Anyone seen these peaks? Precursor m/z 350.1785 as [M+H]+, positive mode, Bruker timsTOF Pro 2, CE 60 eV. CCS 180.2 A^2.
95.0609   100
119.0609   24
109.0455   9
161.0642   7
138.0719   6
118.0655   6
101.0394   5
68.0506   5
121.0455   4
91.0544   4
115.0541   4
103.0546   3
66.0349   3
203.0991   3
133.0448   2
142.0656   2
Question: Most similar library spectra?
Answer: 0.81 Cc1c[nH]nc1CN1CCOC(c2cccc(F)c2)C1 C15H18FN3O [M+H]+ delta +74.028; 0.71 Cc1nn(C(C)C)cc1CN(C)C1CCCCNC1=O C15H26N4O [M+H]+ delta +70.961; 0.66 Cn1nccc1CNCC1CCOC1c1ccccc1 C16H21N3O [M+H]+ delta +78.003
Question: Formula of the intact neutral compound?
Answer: C20H20FN5
Question: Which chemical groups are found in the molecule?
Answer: secondary amine; benzene ring; imidazole; pyrazole; aryl fluoride
Question: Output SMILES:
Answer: Cc1n[nH]cc1CNC(Cn1cnc2ccccc21)c1ccc(F)cc1
